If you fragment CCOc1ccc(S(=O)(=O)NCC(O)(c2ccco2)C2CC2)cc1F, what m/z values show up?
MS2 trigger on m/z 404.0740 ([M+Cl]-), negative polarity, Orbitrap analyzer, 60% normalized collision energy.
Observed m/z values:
30-100% | 111.025; 188.990; 203.019; 218.030
5-30% | 125.028; 173.980; 201.998; 300.071
